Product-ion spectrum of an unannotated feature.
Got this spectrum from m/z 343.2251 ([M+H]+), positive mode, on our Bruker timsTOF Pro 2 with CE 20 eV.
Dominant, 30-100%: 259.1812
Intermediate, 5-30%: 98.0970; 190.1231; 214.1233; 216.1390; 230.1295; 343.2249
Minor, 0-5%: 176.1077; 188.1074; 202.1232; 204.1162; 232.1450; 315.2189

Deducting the [M+H]+ adduct from the precursor gives 343.2251 - 1.0073 = 342.2178 Da.
Formula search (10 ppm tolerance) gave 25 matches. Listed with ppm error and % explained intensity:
C15H27FN6O2 -0.4 ppm, 83%
C10H28ClFN10 +2.1 ppm, 26%
C18H26N6O +3.0 ppm, 100%
C10H30N8O3S +4.9 ppm, 32%
C13H26F4N6 +6.8 ppm, 91%
Formula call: C18H26N6O | +3.0 ppm | RDBE 9
Annotated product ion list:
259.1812 C16H23N2O+, loss of C2H4N4
216.1390 C14H18NO+, loss of C4H9N5
214.1233 C14H16NO+, loss of C4H11N5
202.1232 C13H16NO+, loss of C5H11N5
190.1231 C12H16NO+, loss of C6H11N5
176.1077 C11H14NO+, loss of C7H13N5
98.0970 C6H12N+, loss of C12H15N5O
Which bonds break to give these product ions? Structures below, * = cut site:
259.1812 *C(C)NC1CCN(C2CC2)C1c1cccc(OC)c1
216.1390 *C1CCN(C2CC2)C1c1cccc(OC)c1
214.1233 *C1CCN(C2CC2)C1c1cccc(OC)c1
190.1231 *CN(C1CC1)C(*)c1cccc(OC)c1
All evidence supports C18H26N6O with the connectivity COc1cccc(C2C(NC(C)c3nnnn3C)CCN2C2CC2)c1.
